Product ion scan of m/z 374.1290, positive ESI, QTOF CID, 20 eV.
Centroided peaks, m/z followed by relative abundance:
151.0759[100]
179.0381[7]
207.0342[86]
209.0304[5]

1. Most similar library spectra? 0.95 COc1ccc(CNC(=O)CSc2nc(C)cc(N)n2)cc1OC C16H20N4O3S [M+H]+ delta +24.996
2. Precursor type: [M+H]+
3. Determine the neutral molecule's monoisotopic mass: 373.1209
4. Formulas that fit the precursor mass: C9H21ClFN9O2S (+1.5 ppm), C17H19N5O3S (+2.3 ppm), C12H26Cl2N5O2P (+4.3 ppm), C11H21ClF5N3O3 (+6.9 ppm), C16H24Cl2F3NO (+8.1 ppm); 106 CHNOPSFCl formulas within 10 ppm
5. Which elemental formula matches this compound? C17H19N5O3S
6. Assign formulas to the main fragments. 207.0342 C8H7N4OS+, 179.0381 C7H7N4S+, 151.0759 C9H11O2+
7. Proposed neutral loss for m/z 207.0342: C9H13NO2
8. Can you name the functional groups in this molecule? amide, methoxy, nitrile, thioether, benzene ring, pyrimidine
9. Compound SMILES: COc1ccc(CNC(=O)C(C)Sc2ncc(C#N)c(N)n2)cc1OC
